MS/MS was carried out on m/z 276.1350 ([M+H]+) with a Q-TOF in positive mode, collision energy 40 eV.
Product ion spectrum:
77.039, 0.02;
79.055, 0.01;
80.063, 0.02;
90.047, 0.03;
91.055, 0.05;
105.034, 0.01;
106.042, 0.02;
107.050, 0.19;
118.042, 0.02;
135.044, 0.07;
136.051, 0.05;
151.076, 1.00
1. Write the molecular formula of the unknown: C14H17N3O3
2. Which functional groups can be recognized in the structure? phenol, methoxy, aniline nitrogen, benzene ring, pyrimidine
3. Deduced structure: COc1ccc(CN(C)c2cc(O)ncn2)cc1OC
